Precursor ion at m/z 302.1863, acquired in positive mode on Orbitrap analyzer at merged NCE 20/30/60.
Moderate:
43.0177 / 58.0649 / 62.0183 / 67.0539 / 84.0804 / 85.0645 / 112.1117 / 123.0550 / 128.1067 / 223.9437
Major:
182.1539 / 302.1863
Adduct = [M+H]+
Formula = C17H23N3O2
Smiles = C(#N)c1ccnc(OCC2CCCN(CC3CCCO3)C2)c1
Name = 2-({1-[(oxolan-2-yl)methyl]piperidin-3-yl}methoxy)pyridine-4-carbonitrile
